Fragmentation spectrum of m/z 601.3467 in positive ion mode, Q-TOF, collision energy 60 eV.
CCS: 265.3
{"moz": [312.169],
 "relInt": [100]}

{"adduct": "[2M+Na]+", "formula": "C16H23N3O2", "fragments": "312.169 C16H23N3NaO2+"}
